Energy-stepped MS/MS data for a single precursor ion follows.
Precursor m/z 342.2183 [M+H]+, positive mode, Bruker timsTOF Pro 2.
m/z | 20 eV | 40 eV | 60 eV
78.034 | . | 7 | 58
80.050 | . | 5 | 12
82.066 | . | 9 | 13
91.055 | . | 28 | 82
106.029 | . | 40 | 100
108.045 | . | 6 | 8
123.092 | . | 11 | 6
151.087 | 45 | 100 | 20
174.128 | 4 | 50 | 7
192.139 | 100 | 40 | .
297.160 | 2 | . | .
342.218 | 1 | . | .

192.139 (C12H18NO+) is most intense at low collision energy but is overtaken by 106.029 (C6H4NO+) at high collision energy.
- Fragment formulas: 192.139 C12H18NO+; 174.128 C12H16N+; 151.087 C8H11N2O+; 123.092 C7H11N2+; 106.029 C6H4NO+; 91.055 C7H7+; 82.066 C5H8N+; 80.050 C5H6N+
- Molecular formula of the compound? C20H27N3O2
- Annotated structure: CN(C)C(=O)c1ccc(CN2CCCC(CO)(c3ccccc3)C2)[nH]1
